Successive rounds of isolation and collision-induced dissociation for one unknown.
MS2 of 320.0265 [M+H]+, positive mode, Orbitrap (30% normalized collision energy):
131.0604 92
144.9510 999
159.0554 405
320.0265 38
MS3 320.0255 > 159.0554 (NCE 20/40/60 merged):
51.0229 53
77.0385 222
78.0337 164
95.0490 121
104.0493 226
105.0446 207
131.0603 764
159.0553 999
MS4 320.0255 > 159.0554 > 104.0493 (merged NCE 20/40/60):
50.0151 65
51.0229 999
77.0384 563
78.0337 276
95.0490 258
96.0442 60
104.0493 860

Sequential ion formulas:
C14H11ClN3O2S+ -(C5H4ClNOS)-> C9H7N2O+ -(C2HNO)-> C7H6N+
Q: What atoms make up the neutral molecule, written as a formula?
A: C14H10ClN3O2S
Q: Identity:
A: 5-chloro-N-{[3-(furan-3-yl)pyrazin-2-yl]methyl}thiophene-2-carboxamide
Q: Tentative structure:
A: O=C(NCc1nccnc1-c1ccoc1)c1ccc(Cl)s1
